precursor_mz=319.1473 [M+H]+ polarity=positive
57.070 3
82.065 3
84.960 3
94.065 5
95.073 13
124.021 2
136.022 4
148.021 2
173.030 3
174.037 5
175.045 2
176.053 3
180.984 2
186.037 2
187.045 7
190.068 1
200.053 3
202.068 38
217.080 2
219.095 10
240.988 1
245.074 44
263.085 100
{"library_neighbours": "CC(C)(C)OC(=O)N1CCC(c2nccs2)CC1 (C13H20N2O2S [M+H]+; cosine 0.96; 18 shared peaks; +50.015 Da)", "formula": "C17H22N2O2S", "fragments": "263.085 C13H15N2O2S+; 245.074 C13H13N2OS+; 202.068 C12H12NS+", "smiles": "CC(C)(C)OC(=O)N1CCC(c2nc3ccccc3s2)CC1", "instrument": "Orbitrap ID-X", "collision_energy": "stepped or merged NCE 15/20/60"}
